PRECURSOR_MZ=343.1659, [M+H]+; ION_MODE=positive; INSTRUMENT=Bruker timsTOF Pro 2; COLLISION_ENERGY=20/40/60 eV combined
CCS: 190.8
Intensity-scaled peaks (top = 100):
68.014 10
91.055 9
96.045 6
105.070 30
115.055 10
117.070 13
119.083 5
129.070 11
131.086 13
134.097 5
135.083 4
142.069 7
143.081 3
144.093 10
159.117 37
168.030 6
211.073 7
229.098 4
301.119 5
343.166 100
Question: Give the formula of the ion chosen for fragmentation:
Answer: C19H23N2O4+
Question: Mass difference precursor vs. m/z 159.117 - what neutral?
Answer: C7H8N2O4
Question: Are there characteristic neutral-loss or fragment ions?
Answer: 91.055 = benzyl/tropylium
Question: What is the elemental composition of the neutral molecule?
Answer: C19H22N2O4
Question: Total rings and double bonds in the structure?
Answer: 10
Question: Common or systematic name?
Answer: ethyl 5-[2-methyl-4-(4-methylphenyl)pyrrolidine-1-carbonyl]-1,2-oxazole-3-carboxylate
Question: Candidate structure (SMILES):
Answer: CCOC(=O)c1cc(C(=O)N2CC(c3ccc(C)cc3)CC2C)on1
